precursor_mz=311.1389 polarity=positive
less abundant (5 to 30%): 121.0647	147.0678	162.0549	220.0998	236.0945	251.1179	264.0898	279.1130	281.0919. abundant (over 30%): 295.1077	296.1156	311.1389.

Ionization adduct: [M+H]+. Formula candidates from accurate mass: C18H18N2O3 (-0.4 ppm), C10H20ClFN6O2 (-1.3 ppm), C13H27ClN2S2 (+3.9 ppm); 20 CHNOPSFCl formulas within 5 ppm. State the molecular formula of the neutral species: C18H18N2O3. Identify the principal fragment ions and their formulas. 296.1156 C17H16N2O3+, 295.1077 C17H15N2O3+, 279.1130 C17H15N2O2+. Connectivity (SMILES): COc1ccc(-c2n[nH]c(C)c2-c2ccccc2OC)c(O)c1. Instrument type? Orbitrap ID-X. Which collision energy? NCE 45%.
